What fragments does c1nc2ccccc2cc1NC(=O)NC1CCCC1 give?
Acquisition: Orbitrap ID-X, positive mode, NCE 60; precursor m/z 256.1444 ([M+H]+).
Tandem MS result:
mz: [171.055, 145.076, 116.049, 118.065, 128.049, 146.060, 143.060]
RelativeIntensity: [100, 16, 6, 5, 4, 2, 2]
